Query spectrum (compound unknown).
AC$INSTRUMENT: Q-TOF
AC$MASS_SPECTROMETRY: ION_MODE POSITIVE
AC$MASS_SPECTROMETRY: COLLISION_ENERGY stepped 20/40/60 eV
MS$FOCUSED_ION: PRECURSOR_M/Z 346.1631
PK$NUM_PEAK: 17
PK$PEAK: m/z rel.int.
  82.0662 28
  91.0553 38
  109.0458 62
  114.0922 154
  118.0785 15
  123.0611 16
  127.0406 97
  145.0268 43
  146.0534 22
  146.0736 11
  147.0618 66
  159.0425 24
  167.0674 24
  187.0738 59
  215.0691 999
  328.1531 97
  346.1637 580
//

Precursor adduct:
[M+H]+
Note: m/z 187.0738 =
C10H10F3+
Give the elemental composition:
C17H22F3NO3
Equivalents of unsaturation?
6
Molecular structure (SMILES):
CC(C)(c1ccc(C(=O)N2CC(OC)CC2CO)cc1)C(F)(F)F
